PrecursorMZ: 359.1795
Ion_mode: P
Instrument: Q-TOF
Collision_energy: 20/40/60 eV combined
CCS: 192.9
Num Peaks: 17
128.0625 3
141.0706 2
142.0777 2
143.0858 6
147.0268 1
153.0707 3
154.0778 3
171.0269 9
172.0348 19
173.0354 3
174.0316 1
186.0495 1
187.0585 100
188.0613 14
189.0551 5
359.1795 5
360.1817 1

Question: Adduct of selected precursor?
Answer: [M+H]+
Question: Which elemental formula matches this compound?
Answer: C20H26N2O2S
Question: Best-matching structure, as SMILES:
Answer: Cc1ccc(C(NC(=O)CN2CCOCC2(C)C)c2cccs2)cc1
Question: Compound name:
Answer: 2-(3,3-dimethylmorpholin-4-yl)-N-[(4-methylphenyl)(thiophen-2-yl)methyl]acetamide
